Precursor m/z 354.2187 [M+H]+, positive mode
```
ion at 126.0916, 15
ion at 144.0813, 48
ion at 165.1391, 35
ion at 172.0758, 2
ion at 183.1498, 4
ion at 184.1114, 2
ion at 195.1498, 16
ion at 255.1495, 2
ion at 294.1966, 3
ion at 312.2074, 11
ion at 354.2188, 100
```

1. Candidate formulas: C18H28FN3O3 (-0.1 ppm), C21H27N3O2 (+3.1 ppm), C18H31ClF3N (+4.8 ppm), C17H33ClFNO3 (-5.3 ppm), C14H32FN5S2 (+8.8 ppm); 30 CHNOPSFCl formulas within 10 ppm
2. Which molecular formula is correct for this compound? C21H27N3O2
3. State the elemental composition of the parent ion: C21H28N3O2+
4. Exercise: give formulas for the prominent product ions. 312.2074 C19H26N3O+, 294.1966 C19H24N3+, 195.1498 C11H19N2O+, 183.1498 C10H19N2O+, 165.1391 C10H17N2+, 144.0813 C10H10N+, 126.0916 C7H12NO+
5. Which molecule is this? N-cyclopropyl-N-({1-[2-(2-methyl-1H-indol-1-yl)acetyl]pyrrolidin-2-yl}methyl)acetamide
6. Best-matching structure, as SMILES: C(C1CCCN1C(=O)Cn1c(C)cc2ccccc21)N(C(C)=O)C1CC1
7. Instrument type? Bruker timsTOF Pro 2
8. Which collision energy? 20 eV
9. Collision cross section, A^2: 183.5
